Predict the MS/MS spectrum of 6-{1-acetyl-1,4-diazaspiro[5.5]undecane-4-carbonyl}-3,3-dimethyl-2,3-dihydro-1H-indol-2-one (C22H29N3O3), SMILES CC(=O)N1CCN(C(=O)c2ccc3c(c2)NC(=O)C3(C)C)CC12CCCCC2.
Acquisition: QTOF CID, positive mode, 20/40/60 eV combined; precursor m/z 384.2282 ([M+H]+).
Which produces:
Weak: 86.0610	95.0864	138.1288	173.0480	230.1303	248.1399	272.1402	325.1922 | Medium: 85.0771	117.0584	132.0815	145.0533	179.1553	231.1138	290.1510	299.1769 | Strong: 160.0768	188.0719	384.2298
